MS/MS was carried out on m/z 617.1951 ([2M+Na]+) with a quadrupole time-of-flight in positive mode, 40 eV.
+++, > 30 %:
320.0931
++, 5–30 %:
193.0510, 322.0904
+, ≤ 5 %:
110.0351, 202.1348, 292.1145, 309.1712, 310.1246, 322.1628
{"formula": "C14H19NO4S", "smiles": "COc1ccccc1CNC(=O)CC1CCS(=O)(=O)C1", "name": "2-(1,1-dioxo-1lambda6-thiolan-3-yl)-N-[(2-methoxyphenyl)methyl]acetamide"}
